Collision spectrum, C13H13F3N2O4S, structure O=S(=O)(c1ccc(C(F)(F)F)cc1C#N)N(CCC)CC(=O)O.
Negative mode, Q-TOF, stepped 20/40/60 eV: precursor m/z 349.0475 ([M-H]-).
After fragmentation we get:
m/z	Intensität
98.0032	5
118.0101	2
146.0050	11
166.0110	15
170.0224	72
186.0175	100
198.0408	2
233.9846	10
